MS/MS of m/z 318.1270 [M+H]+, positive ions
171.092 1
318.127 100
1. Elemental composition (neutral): C16H19N3O2S
2. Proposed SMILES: C1CN(S(=O)(=O)C2CC2)CCC1c1ccc2cccnc2n1
3. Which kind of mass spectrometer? Orbitrap ID-X
4. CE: NCE 20
